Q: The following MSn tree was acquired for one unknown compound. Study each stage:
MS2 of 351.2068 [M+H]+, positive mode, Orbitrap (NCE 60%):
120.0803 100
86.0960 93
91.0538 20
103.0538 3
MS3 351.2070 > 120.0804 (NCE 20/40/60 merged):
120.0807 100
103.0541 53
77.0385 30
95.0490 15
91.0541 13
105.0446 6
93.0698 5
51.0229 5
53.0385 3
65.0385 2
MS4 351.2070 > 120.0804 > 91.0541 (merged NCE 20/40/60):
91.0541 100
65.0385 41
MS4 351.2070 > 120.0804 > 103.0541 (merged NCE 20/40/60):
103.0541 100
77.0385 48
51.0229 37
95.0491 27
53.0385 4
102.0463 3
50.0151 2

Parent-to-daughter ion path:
C22H27N2O2+ -(C14H17NO2)-> C8H10N+ -(CH3N)-> C7H7+
C22H27N2O2+ -(C14H17NO2)-> C8H10N+ -(H3N)-> C8H7+
Elemental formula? C22H26N2O2. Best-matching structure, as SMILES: O=C(Cc1ccccc1)NC(Cc1ccccc1)C(=O)N1CCCCC1.
